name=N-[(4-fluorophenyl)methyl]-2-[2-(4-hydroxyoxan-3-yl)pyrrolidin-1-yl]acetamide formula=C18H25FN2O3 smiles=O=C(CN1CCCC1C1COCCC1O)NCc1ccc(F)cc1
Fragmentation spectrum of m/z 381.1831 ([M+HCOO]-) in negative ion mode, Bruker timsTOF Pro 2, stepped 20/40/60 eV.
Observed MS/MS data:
mz | height | assignment
---: | ---: | ---:
181.0786 | 3 | C9H10FN2O-
261.1404 | 11 | C15H18FN2O-
287.1561 | 3 | C17H20FN2O-
317.1669 | 6 | C18H22FN2O2-
335.1771 | 100 | C18H24FN2O3-
CCS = 186.6
